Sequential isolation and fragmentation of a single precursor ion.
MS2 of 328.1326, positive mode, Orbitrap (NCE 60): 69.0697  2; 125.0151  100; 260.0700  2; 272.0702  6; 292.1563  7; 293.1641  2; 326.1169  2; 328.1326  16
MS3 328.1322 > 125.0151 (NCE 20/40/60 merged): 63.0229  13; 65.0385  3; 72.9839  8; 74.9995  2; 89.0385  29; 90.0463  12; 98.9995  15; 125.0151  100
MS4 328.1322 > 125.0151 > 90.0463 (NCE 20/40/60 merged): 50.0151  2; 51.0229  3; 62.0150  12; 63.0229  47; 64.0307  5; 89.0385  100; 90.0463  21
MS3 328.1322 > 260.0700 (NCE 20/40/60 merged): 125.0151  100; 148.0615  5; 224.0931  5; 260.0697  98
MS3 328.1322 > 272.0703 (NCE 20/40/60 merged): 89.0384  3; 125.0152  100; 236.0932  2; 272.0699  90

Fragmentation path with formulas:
C17H19ClN5+ -(C10H13N5)-> C7H6Cl+ -(Cl)-> C7H6+
C17H19ClN5+ -(C5H8)-> C12H11ClN5+
C17H19ClN5+ -(C4H8)-> C13H11ClN5+
ADDUCT	[M+H]+
FORMULA	C17H18ClN5
SMILES	Clc1ccc(Cn2ncc3c(N4CCCCC4)ncnc32)cc1
